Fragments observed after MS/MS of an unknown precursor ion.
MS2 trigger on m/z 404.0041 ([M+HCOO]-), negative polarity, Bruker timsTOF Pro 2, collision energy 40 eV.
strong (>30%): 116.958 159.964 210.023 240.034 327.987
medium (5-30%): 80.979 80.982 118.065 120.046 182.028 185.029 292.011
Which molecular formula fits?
C14H14ClNO4S2
Structure, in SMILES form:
c1cc(C(=O)NCc2ccc(S(=O)(=O)CCO)cc2)sc1Cl
